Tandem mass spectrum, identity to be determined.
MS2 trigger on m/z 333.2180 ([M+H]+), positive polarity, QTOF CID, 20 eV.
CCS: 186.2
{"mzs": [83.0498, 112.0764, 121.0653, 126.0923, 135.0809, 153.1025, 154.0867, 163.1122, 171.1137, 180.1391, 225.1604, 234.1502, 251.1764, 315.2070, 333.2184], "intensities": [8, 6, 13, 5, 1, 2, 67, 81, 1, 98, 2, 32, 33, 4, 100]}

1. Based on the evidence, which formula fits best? C19H28N2O3
2. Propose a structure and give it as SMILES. COc1ccccc1C(C)(C)CNC(=O)CCNC(=O)C1CC1C
